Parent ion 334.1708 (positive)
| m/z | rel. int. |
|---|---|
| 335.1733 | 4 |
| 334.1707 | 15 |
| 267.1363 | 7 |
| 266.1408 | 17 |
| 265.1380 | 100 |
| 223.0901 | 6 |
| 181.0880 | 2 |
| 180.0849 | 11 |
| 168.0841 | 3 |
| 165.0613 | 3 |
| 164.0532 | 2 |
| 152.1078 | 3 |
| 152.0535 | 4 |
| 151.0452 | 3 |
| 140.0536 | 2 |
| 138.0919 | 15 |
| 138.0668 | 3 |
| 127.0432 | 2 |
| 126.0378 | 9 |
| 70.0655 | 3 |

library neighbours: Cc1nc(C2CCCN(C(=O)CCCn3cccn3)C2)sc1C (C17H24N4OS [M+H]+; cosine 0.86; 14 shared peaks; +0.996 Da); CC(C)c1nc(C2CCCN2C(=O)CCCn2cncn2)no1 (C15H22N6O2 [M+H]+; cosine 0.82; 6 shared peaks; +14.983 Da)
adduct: [M+H]+
formula: C16H23N5OS
fragments: 265.1380 C14H21N2OS+, 223.0901 C11H15N2OS+, 180.0849 C10H14NS+, 138.0919 C8H12NO+, 126.0378 C6H8NS+
smiles: Cc1nc(C2CCCN(C(=O)CCCn3cncn3)C2)sc1C
instrument: Bruker timsTOF Pro 2
collision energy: stepped 20/40/60 eV
ccs: 168.2
